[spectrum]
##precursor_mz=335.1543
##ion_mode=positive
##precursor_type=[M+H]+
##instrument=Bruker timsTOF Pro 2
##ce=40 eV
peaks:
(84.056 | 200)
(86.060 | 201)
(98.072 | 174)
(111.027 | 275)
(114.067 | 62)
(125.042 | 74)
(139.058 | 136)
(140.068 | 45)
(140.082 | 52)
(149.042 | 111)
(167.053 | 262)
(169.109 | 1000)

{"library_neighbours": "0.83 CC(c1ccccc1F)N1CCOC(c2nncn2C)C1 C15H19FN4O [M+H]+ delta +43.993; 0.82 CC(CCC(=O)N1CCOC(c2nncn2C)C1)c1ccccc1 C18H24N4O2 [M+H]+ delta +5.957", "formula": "C16H22N4O2S", "fragments": "169.109 C7H13N4O+; 167.053 C9H11OS+; 111.027 C6H7S+", "groups": "amide; morpholine; thiophene", "smiles": "Cc1ccc(CCCC(=O)N2CCOC(c3nncn3C)C2)s1"}
